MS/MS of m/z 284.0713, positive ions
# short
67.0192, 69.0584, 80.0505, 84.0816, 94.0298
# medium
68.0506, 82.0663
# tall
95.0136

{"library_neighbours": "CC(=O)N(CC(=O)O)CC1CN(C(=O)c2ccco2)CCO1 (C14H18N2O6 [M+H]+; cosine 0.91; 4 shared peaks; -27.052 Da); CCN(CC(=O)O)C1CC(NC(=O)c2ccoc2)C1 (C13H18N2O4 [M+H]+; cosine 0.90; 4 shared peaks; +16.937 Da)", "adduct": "[M+H]+", "formula": "C11H13N3O4S", "smiles": "CC1(S(=O)(=O)NCc2noc(-c3ccco3)n2)CC1", "instrument": "Bruker timsTOF Pro 2", "collision_energy": "60 eV"}
